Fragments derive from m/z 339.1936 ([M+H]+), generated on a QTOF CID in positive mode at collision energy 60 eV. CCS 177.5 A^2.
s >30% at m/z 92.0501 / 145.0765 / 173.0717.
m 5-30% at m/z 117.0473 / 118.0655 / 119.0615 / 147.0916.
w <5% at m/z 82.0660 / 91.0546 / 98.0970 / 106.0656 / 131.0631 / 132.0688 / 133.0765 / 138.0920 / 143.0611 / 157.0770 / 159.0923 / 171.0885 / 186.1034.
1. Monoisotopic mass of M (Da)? 338.1855
2. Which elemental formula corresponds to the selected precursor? C18H23N6O+
3. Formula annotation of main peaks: 173.0717 C10H9N2O+, 145.0765 C9H9N2+, 119.0615 C7H7N2+
4. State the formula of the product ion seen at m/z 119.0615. C7H7N2+
5. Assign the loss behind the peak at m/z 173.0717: C8H14N4
6. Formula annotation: C18H22N6O
7. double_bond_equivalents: 11
8. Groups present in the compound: tertiary amine, pyridine, piperidine, pyrimidine
9. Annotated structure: Cc1cccc2nc(CN3CCC(Cn4ccnn4)CC3)cc(=O)n12
